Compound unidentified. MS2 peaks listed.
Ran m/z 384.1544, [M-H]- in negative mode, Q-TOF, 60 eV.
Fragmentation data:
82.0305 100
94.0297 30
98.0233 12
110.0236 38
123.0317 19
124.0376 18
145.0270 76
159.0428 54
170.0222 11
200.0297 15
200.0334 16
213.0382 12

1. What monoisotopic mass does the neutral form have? 385.1613
2. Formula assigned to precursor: C18H21F3N3O3-
3. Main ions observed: 200.0334 C9H5F3NO-; 170.0222 C8H3F3N-; 159.0428 C8H6F3-; 145.0270 C7H4F3-; 123.0317 C6H5NO2-; 110.0236 C5H4NO2-; 94.0297 C5H4NO-
4. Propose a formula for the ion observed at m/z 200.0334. C9H5F3NO-
5. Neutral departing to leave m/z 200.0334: C9H16N2O2
6. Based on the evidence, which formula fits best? C18H22F3N3O3
7. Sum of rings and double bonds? 8
8. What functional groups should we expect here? amide, lactam, benzene ring, trifluoromethyl
9. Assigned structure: N1(Cc2cccc(C(F)(F)F)c2)CC(C(=O)NC(C)C(=O)N(C)C)CC1=O
